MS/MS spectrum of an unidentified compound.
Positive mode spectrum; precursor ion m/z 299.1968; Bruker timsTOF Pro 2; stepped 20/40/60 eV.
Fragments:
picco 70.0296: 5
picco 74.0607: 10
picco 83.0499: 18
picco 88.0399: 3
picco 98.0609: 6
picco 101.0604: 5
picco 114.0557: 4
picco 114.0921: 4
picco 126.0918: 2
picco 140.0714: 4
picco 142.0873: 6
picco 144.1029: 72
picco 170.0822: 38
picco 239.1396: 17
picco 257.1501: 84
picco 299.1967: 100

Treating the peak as [M+H]+ leaves a neutral of 299.1968 - 1.0073 = 298.1895 Da.
With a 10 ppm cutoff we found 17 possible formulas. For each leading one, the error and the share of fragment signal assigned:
C15H26N2O4 +0.9 ppm, 100%
C9H27N6O3P +4.4 ppm, 70%
C11H22N8O2 +9.9 ppm, 86%
Formula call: C15H26N2O4 | +0.9 ppm | RDBE 4
How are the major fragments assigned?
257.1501 C12H21N2O4+, loss of propene (C3H6)
239.1396 C12H19N2O3+, loss of C3H8O
170.0822 C8H12NO3+, loss of C7H15NO
144.1029 C7H14NO2+, loss of C8H13NO2
142.0873 C7H12NO2+, loss of C8H15NO2
101.0604 C5H9O2+, loss of C10H18N2O2
98.0609 C5H8NO+, loss of C10H19NO3
83.0499 C5H7O+, loss of C10H20N2O3
74.0607 C3H8NO+, loss of C12H19NO3
Fragment-to-structure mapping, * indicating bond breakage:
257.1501 *OC1CC(NC(=O)N2CCOC3(CCOC3)C2)C1
239.1396 *C1CC(NC(=O)N2CCOC3(CCOC3)C2)C1
170.0822 *C(=O)N1CCOC2(CCOC2)C1
144.1029 *N1CCOC2(CCOC2)C1
Compound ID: N-[(1s,3s)-3-(propan-2-yloxy)cyclobutyl]-2,6-dioxa-9-azaspiro[4.5]decane-9-carboxamide; molecular formula C15H26N2O4; SMILES C12(CCOC1)CN(C(=O)NC1CC(OC(C)C)C1)CCO2
